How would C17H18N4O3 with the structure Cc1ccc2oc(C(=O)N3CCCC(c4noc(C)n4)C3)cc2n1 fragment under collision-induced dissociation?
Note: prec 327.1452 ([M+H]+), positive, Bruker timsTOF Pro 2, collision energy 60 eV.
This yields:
mz, Abundance, label
160.040, 1.00, C9H6NO2+
104.050, 0.72, C7H6N+
134.061, 0.51, C8H8NO+
77.039, 0.26, 
106.065, 0.17, C7H8N+
133.052, 0.12, 
79.054, 0.09, 
78.034, 0.08, C5H4N+
89.038, 0.07, 
162.055, 0.07, C9H8NO2+
116.050, 0.05, C8H6N+
147.069, 0.05, 
CCS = 180.3
